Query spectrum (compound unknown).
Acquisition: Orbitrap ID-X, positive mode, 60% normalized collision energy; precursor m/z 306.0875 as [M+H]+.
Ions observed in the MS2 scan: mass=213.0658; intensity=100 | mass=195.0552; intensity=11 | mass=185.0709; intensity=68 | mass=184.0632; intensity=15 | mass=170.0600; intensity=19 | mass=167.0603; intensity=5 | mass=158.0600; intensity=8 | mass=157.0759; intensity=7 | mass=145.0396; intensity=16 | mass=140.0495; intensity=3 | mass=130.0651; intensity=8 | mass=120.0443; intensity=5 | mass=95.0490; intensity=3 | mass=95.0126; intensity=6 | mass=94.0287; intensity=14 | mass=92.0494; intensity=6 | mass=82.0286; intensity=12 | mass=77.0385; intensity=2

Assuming [M+H]+, subtracting the adduct gives 306.0875 - 1.0073 = 305.0802 Da for the neutral.
Tolerance 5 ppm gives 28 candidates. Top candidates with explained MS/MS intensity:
C17H11N3O3 +0.6 ppm, 100%
C14H12FN3O4 -3.1 ppm, 100%
C11H12N7O2P +4.0 ppm, 100%
Fragment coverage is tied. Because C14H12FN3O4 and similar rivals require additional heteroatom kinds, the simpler C17H11N3O3 is chosen (+0.6 ppm; RDBE 14).
Major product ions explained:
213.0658 C12H9N2O2+, loss of C5H3NO
195.0552 C12H7N2O+, loss of C5H5NO2
185.0709 C11H9N2O+, loss of C6H3NO2
184.0632 C11H8N2O+, loss of C6H4NO2
167.0603 C11H7N2+, loss of C6H5NO3
145.0396 C8H5N2O+, loss of C9H7NO2
94.0287 C5H4NO+, loss of C12H8N2O2
Candidate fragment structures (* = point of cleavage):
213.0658 *n1c(-c2ccco2)nc2ccccc2c1=O
145.0396 *c1nc2ccccc2c(=O)n1*
94.0287 *N=Cc1ccco1
The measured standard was 2-(2-furyl)-3-[(2-furylmethylene)amino]-4(3H)-quinazolinone (C17H11N3O3), SMILES O=c1c2ccccc2nc(-c2ccco2)n1N=Cc1ccco1.
